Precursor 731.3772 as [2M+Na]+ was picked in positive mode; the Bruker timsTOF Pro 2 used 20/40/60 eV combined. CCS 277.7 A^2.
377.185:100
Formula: C21H26N2O3
